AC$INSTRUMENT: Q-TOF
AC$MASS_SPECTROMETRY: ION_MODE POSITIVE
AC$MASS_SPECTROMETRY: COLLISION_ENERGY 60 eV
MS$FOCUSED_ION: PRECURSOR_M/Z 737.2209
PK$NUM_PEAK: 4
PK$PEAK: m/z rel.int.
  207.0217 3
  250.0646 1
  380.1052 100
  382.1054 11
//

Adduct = [2M+Na]+
Formula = C18H19N3O3S
Smiles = Cc1ccccc1OCCNC(=O)CCc1nnc(-c2ccsc2)o1
Name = N-[2-(2-methylphenoxy)ethyl]-3-[5-(thiophen-3-yl)-1,3,4-oxadiazol-2-yl]propanamide
